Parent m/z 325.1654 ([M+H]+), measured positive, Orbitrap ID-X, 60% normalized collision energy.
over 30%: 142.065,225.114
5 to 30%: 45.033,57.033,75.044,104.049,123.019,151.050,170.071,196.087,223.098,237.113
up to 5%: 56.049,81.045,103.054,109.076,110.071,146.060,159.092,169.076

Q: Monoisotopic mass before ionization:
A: 324.1586
Q: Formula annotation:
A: C18H20N4O2
Q: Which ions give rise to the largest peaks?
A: 225.114 C13H13N4+, 57.033 C3H5O+, 45.033 C2H5O+
Q: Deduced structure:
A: CN(CC1COCCO1)c1cc(-c2ccccc2)nc2ccnn12
